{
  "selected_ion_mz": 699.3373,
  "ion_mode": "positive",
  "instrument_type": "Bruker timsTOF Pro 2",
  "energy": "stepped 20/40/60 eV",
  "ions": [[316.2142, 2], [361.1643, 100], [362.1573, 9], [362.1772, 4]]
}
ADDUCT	[2M+Na]+
NEUTRAL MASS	338.1743
FORMULA	C19H22N4O2
FRAGMENTS	361.1643 C19H22N4NaO2+
